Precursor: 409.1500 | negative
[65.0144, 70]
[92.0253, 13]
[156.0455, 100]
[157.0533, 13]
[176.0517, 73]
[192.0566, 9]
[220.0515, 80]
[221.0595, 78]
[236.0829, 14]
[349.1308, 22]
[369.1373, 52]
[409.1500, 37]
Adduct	[M-H]-
Formula	C19H21F3N4O3
Smiles	O=C(Nc1ccn(CC(=O)N2CCOCC2)n1)c1ccccc1CCC(F)(F)F
Instrument	Orbitrap ID-X, MSn scans merged into one pseudo-MS2
Collision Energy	NCE 20/30/40/60 merged
